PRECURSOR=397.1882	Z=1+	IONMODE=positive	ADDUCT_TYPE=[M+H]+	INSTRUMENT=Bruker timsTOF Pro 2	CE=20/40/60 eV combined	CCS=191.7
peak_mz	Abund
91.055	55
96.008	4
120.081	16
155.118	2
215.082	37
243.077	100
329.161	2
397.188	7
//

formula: C21H24N4O4
smiles: O=C(Cn1c(=O)ccn(Cc2ccccc2)c1=O)N1CCN(C(=O)C2CC2)CC1
